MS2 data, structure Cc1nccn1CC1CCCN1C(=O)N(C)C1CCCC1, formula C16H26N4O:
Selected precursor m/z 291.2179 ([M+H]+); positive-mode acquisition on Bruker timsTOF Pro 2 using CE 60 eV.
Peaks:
30-100%: 84.082 [C5H10N+] 141.103 [C7H13N2O+]
5-30%: 82.066 [C5H8N+]
